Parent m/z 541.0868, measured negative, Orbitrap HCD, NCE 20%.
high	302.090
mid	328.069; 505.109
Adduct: [M+Cl]-
Candidate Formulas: C24H25ClF2N4S2 (-0.6 ppm), C24H16F6N4O2 (-0.7 ppm), C21H20F2N6O5S (-2.0 ppm), C16H24F2N2O14 (-4.3 ppm); 273 CHNOPSFCl formulas within 5 ppm
Formula: C24H16F6N4O2
Fragments: 505.109 C24H15F6N4O2-, 302.090 C16H11F3N3-
Neutral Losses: ClH (hydrogen chloride) to 505.109
Rdbe: 16
Smiles: N#Cc1ccc(CC(=NNC(=O)Nc2ccc(OC(F)(F)F)cc2)c2cccc(C(F)(F)F)c2)cc1
Name: Metaflumizone
